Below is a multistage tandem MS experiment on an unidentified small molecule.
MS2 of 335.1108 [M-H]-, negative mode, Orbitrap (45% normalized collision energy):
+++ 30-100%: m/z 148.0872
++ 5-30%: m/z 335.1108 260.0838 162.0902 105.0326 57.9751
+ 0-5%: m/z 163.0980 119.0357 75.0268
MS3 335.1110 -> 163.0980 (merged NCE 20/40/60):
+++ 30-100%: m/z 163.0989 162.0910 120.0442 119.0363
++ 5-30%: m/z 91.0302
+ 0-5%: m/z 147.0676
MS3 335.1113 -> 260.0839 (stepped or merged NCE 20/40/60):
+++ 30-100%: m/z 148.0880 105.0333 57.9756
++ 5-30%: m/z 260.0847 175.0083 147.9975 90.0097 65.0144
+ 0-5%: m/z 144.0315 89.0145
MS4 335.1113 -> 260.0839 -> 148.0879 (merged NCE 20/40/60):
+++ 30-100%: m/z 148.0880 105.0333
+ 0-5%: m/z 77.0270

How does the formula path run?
C14H19N6S2- -(C3H7S)-> C11H12N6S-
{"formula": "C14H20N6S2", "smiles": "CC(C)Cc1cc(-c2nn3c(CSC(C)C)nnc3s2)n[nH]1"}
